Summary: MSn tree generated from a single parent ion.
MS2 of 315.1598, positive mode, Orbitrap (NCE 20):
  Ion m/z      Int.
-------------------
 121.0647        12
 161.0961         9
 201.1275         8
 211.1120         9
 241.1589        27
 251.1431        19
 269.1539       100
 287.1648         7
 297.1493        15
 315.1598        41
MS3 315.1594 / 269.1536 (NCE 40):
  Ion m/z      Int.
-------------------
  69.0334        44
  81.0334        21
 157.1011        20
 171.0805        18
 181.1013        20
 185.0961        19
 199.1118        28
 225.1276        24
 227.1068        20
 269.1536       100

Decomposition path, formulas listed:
C19H23O4+, minus CH2O2 gives C18H21O2+
1. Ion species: [M+H]+
2. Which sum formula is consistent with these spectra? C19H22O4
3. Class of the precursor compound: Lipids and lipid-like molecules > Prenol lipids > Diterpenoids
4. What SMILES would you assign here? c1cocc1C1OCC2(C1=O)C(C)CCC1C(C)=CC(=O)CC12
5. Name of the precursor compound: cis-Dehydrocrotonin
